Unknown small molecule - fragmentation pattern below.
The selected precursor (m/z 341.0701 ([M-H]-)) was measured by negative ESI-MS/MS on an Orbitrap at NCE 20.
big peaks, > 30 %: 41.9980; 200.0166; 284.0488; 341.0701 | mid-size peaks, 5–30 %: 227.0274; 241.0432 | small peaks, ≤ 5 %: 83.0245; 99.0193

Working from [M-H]-: M = 341.0701 + 1.0073 = 342.0774 Da.
Taking C16H14N4O3S from the 51 candidates at 5 ppm (-3.8 ppm error, RDBE 12).
Sub-formulas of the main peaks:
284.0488 C14H10N3O2S-, loss of C2H3NO
241.0432 C13H9N2OS-, loss of C3H4N2O2
227.0274 C12H7N2OS-, loss of C4H6N2O2
99.0193 C3H3N2O2-, loss of C13H10N2OS
41.9980 CNO-, loss of C15H13N3O2S; cyanate
Fragmentation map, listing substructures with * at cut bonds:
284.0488 *NC(=O)Cn1cnc2sc(-c3ccccc3)cc2c1=O
241.0432 *Cn1cnc2sc(-c3ccccc3)cc2c1=O
227.0274 *n1cnc2sc(-c3ccccc3)cc2c1=O
99.0193 *C(=O)NC(=O)NC
The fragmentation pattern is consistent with CNC(=O)NC(=O)Cn1cnc2sc(-c3ccccc3)cc2c1=O, formula C16H14N4O3S.
